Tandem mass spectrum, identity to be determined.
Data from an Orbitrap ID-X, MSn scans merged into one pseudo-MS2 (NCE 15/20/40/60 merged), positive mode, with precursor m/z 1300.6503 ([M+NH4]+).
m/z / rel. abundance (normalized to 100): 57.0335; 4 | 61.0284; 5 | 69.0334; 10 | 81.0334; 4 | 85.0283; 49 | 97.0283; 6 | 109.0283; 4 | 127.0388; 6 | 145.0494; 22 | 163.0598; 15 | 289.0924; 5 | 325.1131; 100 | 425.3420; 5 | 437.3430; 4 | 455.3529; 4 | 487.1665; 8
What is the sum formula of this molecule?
C60H98O29
What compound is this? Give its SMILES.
CC1(C)CC2C3=CCC4C5(C)CCC(OC6OC(CO)C(O)C(OC7OC(CO)C(O)C(OC8OC(CO)C(O)C(OC9OC(COC%10OC(CO)C(O)C(O)C%10O)C(O)C(O)C9O)C8O)C7O)C6O)C(C)(C)C5CCC4(C)C3(C)CCC2(C(=O)O)CC1O
